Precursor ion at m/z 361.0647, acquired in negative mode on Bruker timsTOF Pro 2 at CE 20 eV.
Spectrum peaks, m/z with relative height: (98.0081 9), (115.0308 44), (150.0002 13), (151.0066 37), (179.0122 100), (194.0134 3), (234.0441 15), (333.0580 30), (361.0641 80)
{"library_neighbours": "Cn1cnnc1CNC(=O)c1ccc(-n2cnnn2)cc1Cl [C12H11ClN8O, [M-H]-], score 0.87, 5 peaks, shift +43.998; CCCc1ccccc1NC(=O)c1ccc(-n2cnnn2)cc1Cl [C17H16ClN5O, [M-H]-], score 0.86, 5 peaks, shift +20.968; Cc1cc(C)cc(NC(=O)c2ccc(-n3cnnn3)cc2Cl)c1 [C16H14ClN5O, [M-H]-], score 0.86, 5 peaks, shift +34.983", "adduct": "[M-H]-", "candidate_formulas": "C9H14ClF3N6O4 (+0.7 ppm), C15H15ClN6OS (+0.9 ppm), C18H8F2N6O (-2.2 ppm), C13H14N8OS2 (-3.4 ppm); 147 CHNOPSFCl formulas within 10 ppm", "formula": "C15H15ClN6OS", "groups": "amide, benzene ring, thiazole, aryl chloride", "smiles": "Cc1cnc(C(C)(C)NC(=O)c2ccc(-n3cnnn3)cc2Cl)s1"}
